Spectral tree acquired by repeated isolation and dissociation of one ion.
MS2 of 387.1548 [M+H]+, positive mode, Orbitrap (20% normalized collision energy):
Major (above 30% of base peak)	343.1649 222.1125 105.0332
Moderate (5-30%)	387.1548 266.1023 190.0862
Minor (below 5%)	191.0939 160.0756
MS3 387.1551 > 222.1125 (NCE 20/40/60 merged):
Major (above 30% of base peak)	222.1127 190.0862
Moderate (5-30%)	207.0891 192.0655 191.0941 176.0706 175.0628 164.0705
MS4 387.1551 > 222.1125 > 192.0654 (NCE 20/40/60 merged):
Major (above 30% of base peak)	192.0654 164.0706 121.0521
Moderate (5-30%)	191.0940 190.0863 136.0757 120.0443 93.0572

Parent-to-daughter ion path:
C20H23N2O6+ -(C8H7NO3)-> C12H16NO3+ -(C2H6)-> C10H10NO3+
1. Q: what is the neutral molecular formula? C20H22N2O6
2. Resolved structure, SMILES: C(=O)(NCC1CN(c2cc(OC)c(OC)c(OC)c2)C(=O)O1)c1ccccc1
